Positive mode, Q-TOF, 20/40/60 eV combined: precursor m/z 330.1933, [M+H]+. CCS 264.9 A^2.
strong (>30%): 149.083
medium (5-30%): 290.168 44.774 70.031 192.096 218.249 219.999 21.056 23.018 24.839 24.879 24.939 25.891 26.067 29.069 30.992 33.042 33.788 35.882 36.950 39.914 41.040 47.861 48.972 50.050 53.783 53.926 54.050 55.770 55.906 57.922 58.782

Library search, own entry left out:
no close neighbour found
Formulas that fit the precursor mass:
C9H25ClFN9O (+1.7 ppm), C17H23N5O2 (+2.6 ppm), C14H27ClF3N3 (+4.4 ppm); 26 CHNOPSFCl formulas within 10 ppm
Molecular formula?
C17H23N5O2
2D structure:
Cc1cc2nccc(NC(=O)NC3(C4CCCCO4)CCC3)n2n1
Identity:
1-{2-methylpyrazolo[1,5-a]pyrimidin-7-yl}-3-[1-(oxan-2-yl)cyclobutyl]urea
